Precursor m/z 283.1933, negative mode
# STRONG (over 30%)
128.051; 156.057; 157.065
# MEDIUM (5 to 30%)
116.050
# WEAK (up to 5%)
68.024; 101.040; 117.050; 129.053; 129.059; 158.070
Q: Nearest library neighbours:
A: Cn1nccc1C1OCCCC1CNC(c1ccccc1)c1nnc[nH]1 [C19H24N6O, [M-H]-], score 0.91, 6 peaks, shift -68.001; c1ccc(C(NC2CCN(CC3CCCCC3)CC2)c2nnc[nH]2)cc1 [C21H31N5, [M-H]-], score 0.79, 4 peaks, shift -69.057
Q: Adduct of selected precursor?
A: [M-H]-
Q: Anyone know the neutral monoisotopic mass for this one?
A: 284.2001
Q: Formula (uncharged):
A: C17H24N4
Q: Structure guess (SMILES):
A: c1nnc(C(NC2CCCCCCC2)c2ccccc2)[nH]1
Q: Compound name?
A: N-[phenyl(4H-1,2,4-triazol-3-yl)methyl]cyclooctanamine
Q: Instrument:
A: Bruker timsTOF Pro 2
Q: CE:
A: 60 eV
Q: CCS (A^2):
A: 176.1
